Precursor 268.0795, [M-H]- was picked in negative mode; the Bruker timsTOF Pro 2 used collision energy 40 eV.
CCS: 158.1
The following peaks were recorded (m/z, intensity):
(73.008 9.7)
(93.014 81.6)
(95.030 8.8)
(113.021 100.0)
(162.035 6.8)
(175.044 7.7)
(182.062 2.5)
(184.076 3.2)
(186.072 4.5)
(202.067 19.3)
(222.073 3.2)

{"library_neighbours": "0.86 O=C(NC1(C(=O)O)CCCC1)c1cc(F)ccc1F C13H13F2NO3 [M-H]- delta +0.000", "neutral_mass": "269.0863", "formula": "C13H13F2NO3", "fragments": "202.067 C12H9FNO-; 113.021 C6H3F2-; 93.014 C6H2F-", "groups": "carboxylic acid; amide; benzene ring; piperidine; aryl fluoride", "smiles": "O=C(O)C1CCCCN1C(=O)c1cc(F)ccc1F"}
